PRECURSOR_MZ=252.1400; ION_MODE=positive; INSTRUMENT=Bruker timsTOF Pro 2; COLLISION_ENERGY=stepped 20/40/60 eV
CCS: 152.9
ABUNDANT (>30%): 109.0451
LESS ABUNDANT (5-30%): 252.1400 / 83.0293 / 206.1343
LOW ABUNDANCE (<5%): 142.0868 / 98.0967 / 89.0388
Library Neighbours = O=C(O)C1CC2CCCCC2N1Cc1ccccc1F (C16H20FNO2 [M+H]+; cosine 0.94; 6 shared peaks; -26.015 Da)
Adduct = [M+H]+
Formula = C14H18FNO2
Neutral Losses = CH2O2 (formic acid (or H2O + CO)) to 206.1343
Groups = carboxylic acid; tertiary amine; benzene ring; piperidine; aryl fluoride
Smiles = N1(Cc2ccccc2F)CCC(C)CC1C(=O)O
